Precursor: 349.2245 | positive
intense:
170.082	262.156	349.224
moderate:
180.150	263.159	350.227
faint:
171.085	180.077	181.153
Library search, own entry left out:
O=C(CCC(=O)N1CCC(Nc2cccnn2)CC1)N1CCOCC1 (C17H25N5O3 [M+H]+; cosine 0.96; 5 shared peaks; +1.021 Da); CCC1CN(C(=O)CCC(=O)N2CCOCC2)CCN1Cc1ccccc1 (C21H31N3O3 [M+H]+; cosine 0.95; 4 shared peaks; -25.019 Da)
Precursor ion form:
[M+H]+
Candidate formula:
C18H28N4O3
Note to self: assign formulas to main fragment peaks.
262.156 C14H20N3O2+; 180.150 C10H18N3+; 170.082 C8H12NO3+
Neutral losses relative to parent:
C4H9NO (morpholine) to 262.156
Inferred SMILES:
Cn1nc(C2CCCCC2)cc1NC(=O)CCC(=O)N1CCOCC1
Which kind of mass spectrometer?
Bruker timsTOF Pro 2
Which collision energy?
20 eV
CCS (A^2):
195.3
